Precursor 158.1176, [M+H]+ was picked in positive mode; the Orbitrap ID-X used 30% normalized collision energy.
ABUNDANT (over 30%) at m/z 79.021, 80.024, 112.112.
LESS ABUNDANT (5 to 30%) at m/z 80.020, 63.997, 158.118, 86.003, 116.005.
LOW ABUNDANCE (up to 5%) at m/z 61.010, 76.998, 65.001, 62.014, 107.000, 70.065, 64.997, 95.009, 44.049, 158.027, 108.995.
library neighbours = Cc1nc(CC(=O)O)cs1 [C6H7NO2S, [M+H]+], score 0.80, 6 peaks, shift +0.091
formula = C8H15NO2
rdbe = 2
